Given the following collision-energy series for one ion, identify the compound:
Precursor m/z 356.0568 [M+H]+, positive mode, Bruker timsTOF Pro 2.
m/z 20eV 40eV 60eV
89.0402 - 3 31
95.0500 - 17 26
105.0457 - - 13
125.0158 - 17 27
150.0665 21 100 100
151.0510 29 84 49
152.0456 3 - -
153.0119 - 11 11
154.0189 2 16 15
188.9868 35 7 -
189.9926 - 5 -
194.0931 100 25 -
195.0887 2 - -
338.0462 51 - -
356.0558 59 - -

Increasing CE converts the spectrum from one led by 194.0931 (C9H12N3O2+) to one led by 150.0665 (C7H8N3O+).
- Molecular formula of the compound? C15H15Cl2N3O3
- Any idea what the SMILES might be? O=C(NCCOc1cccc(Cl)c1Cl)c1c(C)c(C)n[nH]c1=O
